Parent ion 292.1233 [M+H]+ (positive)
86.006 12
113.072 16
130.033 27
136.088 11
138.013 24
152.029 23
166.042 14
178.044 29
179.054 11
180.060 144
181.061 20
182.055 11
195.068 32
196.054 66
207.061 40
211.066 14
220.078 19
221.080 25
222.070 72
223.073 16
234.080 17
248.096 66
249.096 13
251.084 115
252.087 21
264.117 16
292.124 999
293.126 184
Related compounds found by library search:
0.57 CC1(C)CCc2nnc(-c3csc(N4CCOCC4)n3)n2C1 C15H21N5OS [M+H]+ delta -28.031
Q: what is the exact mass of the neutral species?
291.1154
Formula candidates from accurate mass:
C13H17N5OS (+2.2 ppm), C8H12F3N9 (-2.6 ppm), C12H22ClN3OS (-4.1 ppm), C15H15F2N3O (-7.9 ppm), C7H17ClF3N7 (-8.9 ppm); 26 CHNOPSFCl formulas within 10 ppm
Suggest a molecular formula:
C13H17N5OS
Determine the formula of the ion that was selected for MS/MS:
C13H18N5OS+
Note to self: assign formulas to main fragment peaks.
251.084 C10H13N5OS+, 248.096 C11H14N5S+
Output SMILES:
c1sc(N2CCOCC2)nc1-c1nnc2n1CCCC2
Instrument:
Bruker timsTOF Pro 2
Which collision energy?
40 eV
CCS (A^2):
167.2
